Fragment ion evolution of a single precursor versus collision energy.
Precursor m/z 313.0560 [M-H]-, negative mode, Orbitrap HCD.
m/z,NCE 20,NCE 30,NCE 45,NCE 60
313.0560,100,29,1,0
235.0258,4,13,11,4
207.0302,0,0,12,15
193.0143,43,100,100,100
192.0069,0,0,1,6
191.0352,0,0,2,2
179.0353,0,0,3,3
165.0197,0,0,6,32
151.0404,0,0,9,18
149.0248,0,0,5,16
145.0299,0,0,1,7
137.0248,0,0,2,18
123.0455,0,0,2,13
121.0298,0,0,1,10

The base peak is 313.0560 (C13H13O9-) when the collision energy is low and 193.0143 (C9H5O5-) when it is high.
- Main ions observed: 235.0258 C11H7O6-; 207.0302 C10H7O5-; 193.0143 C9H5O5-; 165.0197 C8H5O4-; 151.0404 C8H7O3-; 149.0248 C8H5O3-; 137.0248 C7H5O3-; 123.0455 C7H7O2-
- Formula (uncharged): C13H14O9
- Assign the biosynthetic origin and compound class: Shikimates and Phenylpropanoids > Coumarins
- SMILES: O=C1OC2C(OC(CO)C(O)C2O)c2c1cc(O)c(O)c2O
- Compound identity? Norbergenin
